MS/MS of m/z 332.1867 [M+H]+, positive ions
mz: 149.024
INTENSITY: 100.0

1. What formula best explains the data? C19H25NO4
2. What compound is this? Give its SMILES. CC1(O)CCCCC1C1CCCN1C(=O)c1cccc2c1OCO2
3. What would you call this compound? 2-[1-(1,3-dioxaindane-4-carbonyl)pyrrolidin-2-yl]-1-methylcyclohexan-1-ol
4. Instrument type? Bruker timsTOF Pro 2
5. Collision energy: 40 eV
6. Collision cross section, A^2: 174.5
